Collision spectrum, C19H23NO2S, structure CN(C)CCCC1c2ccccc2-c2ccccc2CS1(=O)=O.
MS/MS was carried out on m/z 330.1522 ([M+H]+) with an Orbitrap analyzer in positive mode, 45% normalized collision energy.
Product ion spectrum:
58.0651 100 (C3H8N+) / 179.0856 69 (C14H11+) / 250.1591 42 (C18H20N+) / 215.0526 40 (C13H11OS+) /
205.1014 39 (C16H13+) / 219.1170 31 (C17H15+) / 71.0491 19 / 84.0807 14 (C5H10N+) /
330.1523 13 (C19H24NO2S+) / 185.0420 12 (C12H9S+) / 191.0856 11 (C15H11+) / 44.0495 7 (C2H6N+) /
165.0700 6 (C13H9+) / 166.0778 5 (C13H10+) / 193.1013 5 (C15H13+) / 178.0780 5 (C14H10+) /
204.0934 4 (C16H12+) / 192.0934 4 (C15H12+) / 221.1328 3 (C17H17+) / 46.0651 3 (C2H8N+)
